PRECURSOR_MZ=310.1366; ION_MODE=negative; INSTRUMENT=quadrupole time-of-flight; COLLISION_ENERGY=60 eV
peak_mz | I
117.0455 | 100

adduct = [M-H]-
neutral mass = 311.1434
candidate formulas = C20H22ClN (-0.6 ppm), C18H18FN3O (+1.6 ppm), C8H16F3N9O (+2.8 ppm), C21H17N3 (+5.2 ppm), C13H21N5O2S (+7.3 ppm); 28 CHNOPSFCl formulas within 10 ppm
formula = C18H18FN3O
name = N-(5-fluoro-2-methylphenyl)-3-(1H-indazol-1-yl)-2-methylpropanamide
smiles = Cc1ccc(F)cc1NC(=O)C(C)Cn1ncc2ccccc21
